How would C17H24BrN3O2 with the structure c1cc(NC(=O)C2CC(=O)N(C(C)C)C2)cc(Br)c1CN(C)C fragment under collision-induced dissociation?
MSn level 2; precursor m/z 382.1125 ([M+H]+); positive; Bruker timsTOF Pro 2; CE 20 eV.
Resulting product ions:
337.055 = 100.0 | 382.113 = 19.3 | 265.982 = 11.5 | 183.976 = 9.1
CCS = 180.9
